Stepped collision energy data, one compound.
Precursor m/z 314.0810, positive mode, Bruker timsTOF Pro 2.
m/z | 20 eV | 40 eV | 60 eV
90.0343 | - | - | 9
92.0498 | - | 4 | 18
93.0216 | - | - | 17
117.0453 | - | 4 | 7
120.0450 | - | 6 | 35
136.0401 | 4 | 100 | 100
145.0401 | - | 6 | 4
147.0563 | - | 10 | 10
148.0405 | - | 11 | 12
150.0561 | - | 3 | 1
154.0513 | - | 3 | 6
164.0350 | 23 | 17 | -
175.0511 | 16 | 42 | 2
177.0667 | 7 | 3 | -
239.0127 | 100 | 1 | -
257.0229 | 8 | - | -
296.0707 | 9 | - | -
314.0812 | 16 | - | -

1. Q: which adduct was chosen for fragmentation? [M+H]+
2. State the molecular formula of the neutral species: C12H15N3O5S
3. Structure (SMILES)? COC(=O)c1ccc2c(S(=O)(=O)NCC(C)O)ncn2c1
